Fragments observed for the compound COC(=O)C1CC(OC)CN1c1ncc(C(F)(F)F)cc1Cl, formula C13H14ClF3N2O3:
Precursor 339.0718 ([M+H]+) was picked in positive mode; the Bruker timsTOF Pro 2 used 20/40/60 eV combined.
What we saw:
179.983 → 4 [C6H2ClF3N+]
184.037 → 5
185.045 → 11
191.042 → 8
211.048 → 8 [C10H6F3N2+]
212.056 → 9 [C10H7F3N2+]
220.014 → 9 [C9H6ClF3N+]
221.011 → 3
247.026 → 100 [C10H7ClF3N2+]
279.052 → 69 [C11H11ClF3N2O+]
307.046 → 4 [C12H11ClF3N2O2+]
339.072 → 16 [C13H15ClF3N2O3+]
CCS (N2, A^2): 167.0
